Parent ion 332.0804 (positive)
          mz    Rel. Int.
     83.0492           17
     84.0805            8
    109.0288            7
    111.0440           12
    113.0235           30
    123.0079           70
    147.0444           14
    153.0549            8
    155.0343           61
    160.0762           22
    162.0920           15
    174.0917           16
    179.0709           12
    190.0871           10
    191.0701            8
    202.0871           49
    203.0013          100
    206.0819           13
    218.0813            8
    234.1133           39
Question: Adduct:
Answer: [M+H]+
Question: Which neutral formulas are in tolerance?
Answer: C13H15ClFN3O4 (-1.2 ppm), C13H17NO7S (+1.7 ppm), C11H19F2NO4S2 (+2.3 ppm); 77 CHNOPSFCl formulas within 10 ppm
Question: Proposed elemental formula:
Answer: C13H17NO7S
Question: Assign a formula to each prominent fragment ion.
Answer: 203.0013 C7H7O5S+; 123.0079 C6H3O3+; 111.0440 C6H7O2+; 109.0288 C6H5O2+; 84.0805 C5H10N+; 83.0492 C5H7O+
Question: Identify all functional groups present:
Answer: carboxylic acid; ester; methoxy; sulfonamide; piperidine; furan
Question: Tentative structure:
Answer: COC(=O)c1cc(S(=O)(=O)N2CCCC(C(=O)O)C2)oc1C
Question: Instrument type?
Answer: Bruker timsTOF Pro 2
Question: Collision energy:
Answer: 40 eV
Question: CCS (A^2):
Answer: 172.0
